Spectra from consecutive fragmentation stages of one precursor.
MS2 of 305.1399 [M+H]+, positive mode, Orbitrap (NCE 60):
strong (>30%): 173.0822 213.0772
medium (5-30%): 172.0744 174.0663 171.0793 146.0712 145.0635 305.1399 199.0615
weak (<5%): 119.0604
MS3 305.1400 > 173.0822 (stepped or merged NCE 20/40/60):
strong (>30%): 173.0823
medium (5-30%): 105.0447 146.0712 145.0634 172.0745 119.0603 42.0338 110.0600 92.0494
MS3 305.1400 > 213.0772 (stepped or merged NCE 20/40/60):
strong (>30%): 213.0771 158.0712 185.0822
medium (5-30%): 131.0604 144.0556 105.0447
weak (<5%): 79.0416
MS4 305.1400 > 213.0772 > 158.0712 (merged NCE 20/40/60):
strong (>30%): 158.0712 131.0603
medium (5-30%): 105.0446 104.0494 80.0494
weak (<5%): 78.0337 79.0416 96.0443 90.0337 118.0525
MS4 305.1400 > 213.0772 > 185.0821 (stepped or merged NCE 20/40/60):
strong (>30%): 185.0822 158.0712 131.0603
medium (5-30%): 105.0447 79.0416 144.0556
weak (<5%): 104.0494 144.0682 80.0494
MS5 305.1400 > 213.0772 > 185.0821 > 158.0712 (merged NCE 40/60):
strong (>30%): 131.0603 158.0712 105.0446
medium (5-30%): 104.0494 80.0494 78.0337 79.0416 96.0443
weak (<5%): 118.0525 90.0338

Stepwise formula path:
C18H17N4O+ -(C9H8O)-> C9H9N4+
C18H17N4O+ -(C7H8)-> C11H9N4O+ -(C2HNO)-> C9H8N3+
C18H17N4O+ -(C7H8)-> C11H9N4O+ -(CO)-> C10H9N4+ -(CHN)-> C9H8N3+
Question: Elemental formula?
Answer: C18H16N4O
Question: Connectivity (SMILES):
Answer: O=C(CCc1ccccc1)Nc1cnc(-c2cccnc2)nc1
Question: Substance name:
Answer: 3-PHENYL-N-[2-(PYRIDIN-3-YL)PYRIMIDIN-5-YL]PROPANAMIDE
